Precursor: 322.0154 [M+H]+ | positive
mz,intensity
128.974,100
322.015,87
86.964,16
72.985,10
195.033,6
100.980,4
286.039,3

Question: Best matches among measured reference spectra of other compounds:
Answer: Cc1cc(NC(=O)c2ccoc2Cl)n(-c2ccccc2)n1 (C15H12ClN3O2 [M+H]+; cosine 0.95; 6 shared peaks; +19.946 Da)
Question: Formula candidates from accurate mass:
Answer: C14H9Cl2N3O2 (+2.9 ppm), C8H14F2NO4PS2 (+3.5 ppm), C11H13FNO3PS2 (+7.1 ppm), C7H14Cl2FN5S2 (+9.2 ppm); 78 CHNOPSFCl formulas within 10 ppm
Question: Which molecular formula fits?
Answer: C14H9Cl2N3O2
Question: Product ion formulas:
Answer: 128.974 C5H2ClO2+, 100.980 C4H2ClO+, 72.985 C3H2Cl+
Question: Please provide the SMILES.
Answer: O=C(Nc1ccnn1-c1ccc(Cl)cc1)c1ccoc1Cl
Question: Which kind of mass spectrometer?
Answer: Bruker timsTOF Pro 2
Question: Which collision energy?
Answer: 20/40/60 eV combined
Question: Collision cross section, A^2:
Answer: 166.0
